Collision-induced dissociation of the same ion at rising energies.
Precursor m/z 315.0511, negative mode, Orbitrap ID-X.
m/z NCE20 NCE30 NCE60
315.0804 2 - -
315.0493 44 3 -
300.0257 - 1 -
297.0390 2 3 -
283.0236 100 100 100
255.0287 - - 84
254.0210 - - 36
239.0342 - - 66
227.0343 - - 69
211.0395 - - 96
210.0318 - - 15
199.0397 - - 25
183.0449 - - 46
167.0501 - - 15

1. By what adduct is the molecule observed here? [M-H]-
2. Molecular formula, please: C16H12O7
3. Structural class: Anthraquinones
4. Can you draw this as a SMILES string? c12c(cc(O)c(COC)c1O)C(=O)c1cc(O)cc(O)c1C2=O
